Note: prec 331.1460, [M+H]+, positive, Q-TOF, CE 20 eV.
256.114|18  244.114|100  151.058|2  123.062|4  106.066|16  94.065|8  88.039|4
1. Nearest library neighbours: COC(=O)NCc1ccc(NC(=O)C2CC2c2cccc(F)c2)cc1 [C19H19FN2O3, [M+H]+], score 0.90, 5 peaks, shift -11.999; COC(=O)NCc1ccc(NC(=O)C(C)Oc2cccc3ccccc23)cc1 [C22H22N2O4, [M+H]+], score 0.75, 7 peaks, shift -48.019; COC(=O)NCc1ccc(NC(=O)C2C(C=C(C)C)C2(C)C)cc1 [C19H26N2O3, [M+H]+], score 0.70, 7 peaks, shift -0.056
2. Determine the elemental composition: C18H19FN2O3
3. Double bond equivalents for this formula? 10
4. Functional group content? amide, methoxy, carbamate, benzene ring, aryl fluoride
5. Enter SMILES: N(Cc1ccc(NC(=O)CCc2cccc(F)c2)cc1)C(=O)OC
